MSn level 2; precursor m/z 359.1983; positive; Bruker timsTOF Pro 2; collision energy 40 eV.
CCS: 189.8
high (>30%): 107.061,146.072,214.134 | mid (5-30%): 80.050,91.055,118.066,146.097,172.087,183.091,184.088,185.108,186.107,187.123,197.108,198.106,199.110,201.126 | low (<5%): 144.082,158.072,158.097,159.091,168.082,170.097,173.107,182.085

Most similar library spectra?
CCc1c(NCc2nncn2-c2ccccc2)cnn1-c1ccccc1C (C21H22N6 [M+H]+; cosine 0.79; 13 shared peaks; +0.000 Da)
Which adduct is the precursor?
[M+H]+
Possible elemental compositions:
C18H31FN2S2 (-0.7 ppm), C21H22N6 (+1.2 ppm), C20H27ClN4 (-3.9 ppm), C17H30ClF3O2 (+6.6 ppm); 55 CHNOPSFCl formulas within 10 ppm
What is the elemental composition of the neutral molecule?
C21H22N6
Q: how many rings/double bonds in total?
14
Annotation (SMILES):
CCc1c(NCc2ncnn2-c2ccccc2)cnn1-c1ccccc1C
